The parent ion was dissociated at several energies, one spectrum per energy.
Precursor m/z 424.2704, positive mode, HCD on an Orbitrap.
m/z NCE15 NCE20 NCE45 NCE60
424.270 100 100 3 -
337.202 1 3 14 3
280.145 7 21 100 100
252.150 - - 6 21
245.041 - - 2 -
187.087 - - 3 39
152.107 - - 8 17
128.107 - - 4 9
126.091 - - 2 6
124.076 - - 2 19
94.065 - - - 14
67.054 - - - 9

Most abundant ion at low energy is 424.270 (C24H34N5O2+); at high energy it is 280.145 (C17H18N3O+).
ADDUCT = [M+H]+
FRAGMENTS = 337.202 C20H25N4O+; 280.145 C17H18N3O+; 252.150 C16H18N3+; 152.107 C9H14NO+; 124.076 C7H10NO+; 94.065 C6H8N+
FORMULA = C24H33N5O2
NAME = 1-[6-(4-METHYLPHENYL)PYRIDAZIN-3-YL]-N-[3-(MORPHOLIN-4-YL)PROPYL]PIPERIDINE-3-CARBOXAMIDE
SMILES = Cc1ccc(-c2ccc(N3CCCC(C(=O)NCCCN4CCOCC4)C3)nn2)cc1
